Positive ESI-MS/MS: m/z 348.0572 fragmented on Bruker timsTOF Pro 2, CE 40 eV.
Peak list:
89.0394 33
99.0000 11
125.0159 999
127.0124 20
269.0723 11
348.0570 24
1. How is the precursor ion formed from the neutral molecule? [M+H]+
2. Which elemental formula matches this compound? C16H14ClN3O2S
3. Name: N-[(2-chlorophenyl)methyl]-6-methanesulfonylquinazolin-4-amine
4. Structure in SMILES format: CS(=O)(=O)c1ccc2ncnc(NCc3ccccc3Cl)c2c1
